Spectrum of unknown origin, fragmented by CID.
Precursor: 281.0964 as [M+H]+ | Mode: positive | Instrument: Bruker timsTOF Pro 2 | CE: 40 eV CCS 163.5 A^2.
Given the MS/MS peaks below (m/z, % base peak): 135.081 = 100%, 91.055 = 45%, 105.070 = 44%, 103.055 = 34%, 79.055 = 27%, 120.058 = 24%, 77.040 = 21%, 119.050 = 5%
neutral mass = 280.0882
fragments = 135.081 C9H11O+, 120.058 C8H8O+, 119.050 C8H7O+, 105.070 C8H9+, 103.055 C8H7+, 91.055 C7H7+, 77.040 C6H5+
diagnostic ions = 77.040 = phenyl
formula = C13H16N2O3S
rdbe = 7
smiles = COc1cc(S(=O)(=O)n2cnc(C)c2)c(C)cc1C
